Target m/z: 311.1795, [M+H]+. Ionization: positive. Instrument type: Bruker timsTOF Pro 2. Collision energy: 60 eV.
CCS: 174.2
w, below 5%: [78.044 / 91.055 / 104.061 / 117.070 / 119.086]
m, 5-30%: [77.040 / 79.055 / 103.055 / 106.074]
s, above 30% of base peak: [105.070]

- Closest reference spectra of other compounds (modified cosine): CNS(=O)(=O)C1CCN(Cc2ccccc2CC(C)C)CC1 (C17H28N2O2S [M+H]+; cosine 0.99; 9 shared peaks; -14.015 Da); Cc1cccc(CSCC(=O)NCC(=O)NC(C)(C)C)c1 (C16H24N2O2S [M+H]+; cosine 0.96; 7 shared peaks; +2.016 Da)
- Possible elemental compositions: C11H21F3N6O (-2.2 ppm), C16H26N2O2S (+2.3 ppm), C14H28FO4P (+4.2 ppm), C17H27O3P (+7.9 ppm); 24 CHNOPSFCl formulas within 10 ppm
- Formula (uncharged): C16H26N2O2S
- Assign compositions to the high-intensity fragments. 119.086 C9H11+, 105.070 C8H9+, 103.055 C8H7+, 91.055 C7H7+, 79.055 C6H7+, 77.040 C6H5+
- Which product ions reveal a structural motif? 91.055 = benzyl/tropylium, 77.040 = phenyl
- Please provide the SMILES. CC(C)Cc1ccccc1CN1CCC(S(N)(=O)=O)CC1
